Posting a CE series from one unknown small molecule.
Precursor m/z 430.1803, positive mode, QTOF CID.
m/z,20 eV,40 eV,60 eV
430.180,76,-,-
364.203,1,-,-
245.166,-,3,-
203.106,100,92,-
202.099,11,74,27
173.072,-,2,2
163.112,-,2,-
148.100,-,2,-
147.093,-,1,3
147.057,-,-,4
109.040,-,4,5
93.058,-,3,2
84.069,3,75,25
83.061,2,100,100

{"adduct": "[M+H]+", "fragments": "202.099 C11H12N3O+, 84.069 C4H8N2+, 83.061 C4H7N2+", "formula": "C22H27N3O4S", "smiles": "COc1cc(C)c(S(=O)(=O)Nc2c(C)n(C)n(-c3ccccc3)c2=O)cc1C(C)C"}
